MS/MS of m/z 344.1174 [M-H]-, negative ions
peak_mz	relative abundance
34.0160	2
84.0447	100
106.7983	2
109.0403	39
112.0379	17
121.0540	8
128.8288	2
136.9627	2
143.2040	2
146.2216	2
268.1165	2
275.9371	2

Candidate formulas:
C18H20ClN3O2 (+0.8 ppm), C9H24N5O5PS (+3.2 ppm), C13H21Cl2N7 (+3.3 ppm), C17H25Cl2NO2 (-4.5 ppm), C13H26ClFNO4P (-7.3 ppm); 65 CHNOPSFCl formulas within 10 ppm
Provide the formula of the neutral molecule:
C18H20ClN3O2
Exercise: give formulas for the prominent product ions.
109.0403 C5H5N2O-, 84.0447 C4H6NO-
What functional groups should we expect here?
urea, benzene ring, aryl chloride
Give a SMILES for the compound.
CCc1onc(C)c1NC(=O)N1CC=C(c2cccc(Cl)c2)CC1
Which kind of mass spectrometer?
Bruker timsTOF Pro 2
Which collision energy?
60 eV
Collision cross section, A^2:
210.7
